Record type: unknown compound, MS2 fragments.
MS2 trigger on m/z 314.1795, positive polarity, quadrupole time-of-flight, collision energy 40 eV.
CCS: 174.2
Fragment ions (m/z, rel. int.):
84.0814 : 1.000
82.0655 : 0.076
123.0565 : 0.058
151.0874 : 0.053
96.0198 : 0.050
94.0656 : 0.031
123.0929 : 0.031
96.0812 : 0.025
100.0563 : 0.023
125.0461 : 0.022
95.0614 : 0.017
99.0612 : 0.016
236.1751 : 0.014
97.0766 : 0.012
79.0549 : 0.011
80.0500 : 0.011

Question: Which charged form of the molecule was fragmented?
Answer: [M+H]+
Question: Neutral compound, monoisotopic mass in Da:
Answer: 313.1714
Question: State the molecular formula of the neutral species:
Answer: C14H21F2N5O
Question: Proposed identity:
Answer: N-[2-(2,2-difluoro-1-methylcyclopropyl)ethyl]-1-(piperidin-4-yl)-1H-1,2,3-triazole-5-carboxamide
Question: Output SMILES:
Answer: CC1(CCNC(=O)c2cnnn2C2CCNCC2)CC1(F)F
